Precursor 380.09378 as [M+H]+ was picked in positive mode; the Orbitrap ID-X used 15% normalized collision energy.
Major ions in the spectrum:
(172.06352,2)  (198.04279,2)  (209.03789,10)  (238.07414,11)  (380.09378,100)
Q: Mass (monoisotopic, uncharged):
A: 379.0870
Q: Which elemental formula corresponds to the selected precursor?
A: C16H19ClN5O2S+
Q: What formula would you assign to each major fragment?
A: 238.07414 C11H13ClN3O+; 209.03789 C9H9N2O2S+
Q: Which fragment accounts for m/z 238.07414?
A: C11H13ClN3O+
Q: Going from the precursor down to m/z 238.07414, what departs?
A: C5H6N2OS
Q: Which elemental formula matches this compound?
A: C16H18ClN5O2S
Q: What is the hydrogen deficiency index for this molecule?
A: 10
Q: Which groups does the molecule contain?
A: amide; thioether; pyrazole; pyrimidine; aryl chloride
Q: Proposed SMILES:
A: Cc1cnc2n(c1=O)C(CC(=O)N1CC(Cn3cc(Cl)cn3)C1)CS2
